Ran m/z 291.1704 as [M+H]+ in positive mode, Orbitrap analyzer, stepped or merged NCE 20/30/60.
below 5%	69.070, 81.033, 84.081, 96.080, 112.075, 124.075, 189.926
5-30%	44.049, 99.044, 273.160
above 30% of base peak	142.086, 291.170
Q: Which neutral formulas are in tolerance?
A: C16H22N2O3 (+0.3 ppm), C9H22N8OS (-2.1 ppm), C11H23ClN6O (+3.2 ppm), C10H23N6O2P (+3.8 ppm), C11H22F4N2O2 (+4.8 ppm); 7 CHNOPSFCl formulas within 5 ppm
Q: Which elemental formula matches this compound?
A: C16H22N2O3
Q: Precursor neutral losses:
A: H2O (water) to 273.160
Q: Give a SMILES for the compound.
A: Cc1ccc(NC(=O)CN2CCC(C(=O)O)CC2)c(C)c1
